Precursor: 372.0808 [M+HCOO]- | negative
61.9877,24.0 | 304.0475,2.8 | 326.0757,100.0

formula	C14H12F3N3O3
neutral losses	CH2O2 (formic acid from the adduct) to 326.0757
smiles	Cc1cc(C(F)(F)F)nn1CC(=O)Nc1ccc2c(c1)OCO2
instrument	Orbitrap ID-X
collision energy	NCE 15%
